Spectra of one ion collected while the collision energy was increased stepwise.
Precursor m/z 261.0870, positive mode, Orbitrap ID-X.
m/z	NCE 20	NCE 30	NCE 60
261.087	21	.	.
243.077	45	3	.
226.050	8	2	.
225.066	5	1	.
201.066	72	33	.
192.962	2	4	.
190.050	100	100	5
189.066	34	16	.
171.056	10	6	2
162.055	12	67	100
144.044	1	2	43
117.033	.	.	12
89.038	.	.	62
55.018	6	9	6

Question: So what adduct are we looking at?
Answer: [M+H]+
Question: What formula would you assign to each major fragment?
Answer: 243.077 C13H11N2O3+; 201.066 C11H9N2O2+; 189.066 C10H9N2O2+; 144.044 C9H6NO+
Question: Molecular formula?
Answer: C13H12N2O4
Question: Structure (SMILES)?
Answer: O=C(O)CCNC(=O)c1cc2ccccc2c(=O)[nH]1
